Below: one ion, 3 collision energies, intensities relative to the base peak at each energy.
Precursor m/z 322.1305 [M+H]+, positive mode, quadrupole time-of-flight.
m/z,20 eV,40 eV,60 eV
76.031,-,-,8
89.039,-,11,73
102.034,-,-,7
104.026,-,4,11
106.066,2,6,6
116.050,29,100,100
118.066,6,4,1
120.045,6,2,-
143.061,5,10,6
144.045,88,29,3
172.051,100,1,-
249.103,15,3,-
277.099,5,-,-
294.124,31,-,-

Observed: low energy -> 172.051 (C9H6N3O+) base peak; high energy -> 116.050 (C8H6N+) base peak.
1. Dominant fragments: 172.051 C9H6N3O+, 144.045 C9H6NO+, 143.061 C9H7N2+, 116.050 C8H6N+, 89.039 C7H5+
2. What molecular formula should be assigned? C17H15N5O2
3. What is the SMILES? NC(=O)Cc1ccc(NC(=O)c2ccccc2-n2ccnn2)cc1
